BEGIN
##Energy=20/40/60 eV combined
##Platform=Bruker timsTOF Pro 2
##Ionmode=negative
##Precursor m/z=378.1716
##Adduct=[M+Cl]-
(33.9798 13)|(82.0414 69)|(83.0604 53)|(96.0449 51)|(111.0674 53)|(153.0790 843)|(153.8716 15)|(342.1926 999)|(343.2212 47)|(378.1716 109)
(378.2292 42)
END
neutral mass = 343.2008
precursor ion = C18H25ClN5O2-
fragments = 342.1926 C18H24N5O2-; 153.0790 C6H9N4O-; 82.0414 C3H4N3-
neutral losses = ClH (hydrogen chloride) to 342.1926
formula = C18H25N5O2
rdbe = 9
groups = amide, alcohol, tertiary amine, benzene ring, piperidine
smiles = OC1(CC(=O)NCc2cnnn2C)CCCN(Cc2ccccc2)C1
